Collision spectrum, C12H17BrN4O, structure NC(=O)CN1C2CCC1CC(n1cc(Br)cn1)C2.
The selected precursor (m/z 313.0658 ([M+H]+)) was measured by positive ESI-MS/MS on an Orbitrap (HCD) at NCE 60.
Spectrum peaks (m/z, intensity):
strong (>30%): 122.096 [C8H12N+] 167.118 [C9H15N2O+] 67.054 [C5H7+] 80.049 [C5H6N+] 93.070 [C7H9+]
medium (5-30%): 68.049 [C4H6N+] 125.071 [C6H9N2O+] 91.054 [C7H7+] 70.065 [C4H8N+] 113.071 [C5H9N2O+] 95.085 [C7H11+] 139.123 [C8H15N2+]
